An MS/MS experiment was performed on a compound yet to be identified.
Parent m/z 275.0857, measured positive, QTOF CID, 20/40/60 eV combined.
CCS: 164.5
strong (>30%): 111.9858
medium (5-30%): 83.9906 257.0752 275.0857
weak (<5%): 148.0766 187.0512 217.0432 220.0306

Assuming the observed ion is [M+H]+, M is 275.0857 - 1.0073 = 274.0784 Da.
Formula: C14H14N2O2S, +3.0 ppm, RDBE 9 (one of 39 candidates at 10 ppm).
Fragments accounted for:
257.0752 C14H13N2OS+, loss of water (H2O)
111.9858 C4H2NOS+, loss of C10H13NO
83.9906 C3H2NS+, loss of C11H13NO2
Output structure C=C(C)COc1cccc(NC(=O)c2cscn2)c1, formula C14H14N2O2S.
